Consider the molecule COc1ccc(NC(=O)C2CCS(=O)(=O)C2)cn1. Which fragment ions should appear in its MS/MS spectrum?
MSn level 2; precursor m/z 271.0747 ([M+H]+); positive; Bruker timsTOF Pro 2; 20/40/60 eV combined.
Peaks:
>30%: 271.075 [C11H15N2O4S+], 179.082 [C9H11N2O2+]. 5-30%: 164.059 [C8H8N2O2+], 147.056 [C8H7N2O+], 125.072 [C6H9N2O+], 110.048 [C5H6N2O+]. <5%: 151.051 [C7H7N2O2+], 129.001 [C5H5O2S+], 126.055, 82.053 [C4H6N2+].
